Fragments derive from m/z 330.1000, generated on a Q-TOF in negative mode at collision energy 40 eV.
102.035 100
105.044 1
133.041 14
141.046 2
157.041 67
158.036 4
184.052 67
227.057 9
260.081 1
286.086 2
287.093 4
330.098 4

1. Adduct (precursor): [M-H]-
2. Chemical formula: C18H13N5O2
3. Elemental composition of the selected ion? C18H12N5O2-
4. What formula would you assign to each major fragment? 287.093 C17H11N4O-, 227.057 C11H7N4O2-, 184.052 C10H6N3O-, 102.035 C7H4N-
5. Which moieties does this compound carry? amide; nitrile; benzene ring; pyrazole
6. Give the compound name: 1-[4-(3-cyanobenzamido)phenyl]-1H-pyrazole-3-carboxamide
7. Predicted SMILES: N#Cc1cccc(C(=O)Nc2ccc(-n3ccc(C(N)=O)n3)cc2)c1
